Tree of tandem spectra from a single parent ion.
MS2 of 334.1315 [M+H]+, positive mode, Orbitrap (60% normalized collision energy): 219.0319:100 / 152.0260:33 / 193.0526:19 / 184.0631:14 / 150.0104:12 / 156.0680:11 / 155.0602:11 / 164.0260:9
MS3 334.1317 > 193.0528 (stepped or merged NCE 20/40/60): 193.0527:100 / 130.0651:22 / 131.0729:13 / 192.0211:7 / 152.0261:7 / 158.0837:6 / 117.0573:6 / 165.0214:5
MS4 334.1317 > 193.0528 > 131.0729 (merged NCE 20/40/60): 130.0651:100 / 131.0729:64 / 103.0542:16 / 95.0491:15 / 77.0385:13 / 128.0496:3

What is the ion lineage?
C17H21ClN3O2+ -(C7H11NO2)-> C10H10ClN2+
1. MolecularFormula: C17H20ClN3O2
2. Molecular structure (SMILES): n1cc(C(=O)NC2(C)CCOCC2)c(C)n1-c1ccccc1Cl
